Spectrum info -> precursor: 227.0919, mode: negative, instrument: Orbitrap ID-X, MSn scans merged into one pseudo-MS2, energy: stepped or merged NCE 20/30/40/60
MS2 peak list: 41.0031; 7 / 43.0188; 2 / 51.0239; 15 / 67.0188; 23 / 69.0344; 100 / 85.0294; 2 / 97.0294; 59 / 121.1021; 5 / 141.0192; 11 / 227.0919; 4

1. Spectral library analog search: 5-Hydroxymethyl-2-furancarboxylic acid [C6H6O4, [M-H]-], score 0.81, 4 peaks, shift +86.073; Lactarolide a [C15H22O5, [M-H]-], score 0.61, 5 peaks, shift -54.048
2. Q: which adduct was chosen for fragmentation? [M-H]-
3. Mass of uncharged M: 228.0998
4. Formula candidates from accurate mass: C9H18F2O2S (-1.7 ppm), C11H16O5 (-2.6 ppm), C7H12F4N4 (-2.8 ppm), C12H17FOS (+3.3 ppm); 5 CHNOPSFCl formulas within 5 ppm
5. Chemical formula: C11H16O5
6. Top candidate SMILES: CCCCC(O)C1OC(=O)C(C)=C1C(=O)O
7. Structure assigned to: Aspertamarinoic acid
